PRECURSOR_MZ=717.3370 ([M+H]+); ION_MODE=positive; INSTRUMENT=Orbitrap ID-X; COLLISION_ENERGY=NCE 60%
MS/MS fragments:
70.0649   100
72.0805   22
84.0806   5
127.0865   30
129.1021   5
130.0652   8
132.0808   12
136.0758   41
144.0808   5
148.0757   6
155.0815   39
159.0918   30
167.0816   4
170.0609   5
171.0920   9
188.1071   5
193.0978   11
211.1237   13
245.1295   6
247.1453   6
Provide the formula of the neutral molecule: C36H44N8O8
Molecule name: Cyclo(glycyltryptophylprolylglycylvalylglycyltyrosyl)
SMILES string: CC(C)C1NC(=O)CNC(=O)C2CCCN2C(=O)C(Cc2c[nH]c3ccccc23)NC(=O)CNC(=O)C(Cc2ccc(O)cc2)NC(=O)CNC1=O
